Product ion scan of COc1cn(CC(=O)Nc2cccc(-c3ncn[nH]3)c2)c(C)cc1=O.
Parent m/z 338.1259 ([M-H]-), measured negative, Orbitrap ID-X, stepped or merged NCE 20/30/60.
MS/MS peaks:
above 30% of base peak: 338.1253 [C17H16N5O3-], 199.0616 [C10H7N4O-], 185.0460 [C9H5N4O-], 159.0668 [C8H7N4-], 158.0590 [C8H6N4-]
5-30%: 280.1197 [C15H14N5O-], 178.0502 [C9H8NO3-], 123.0319
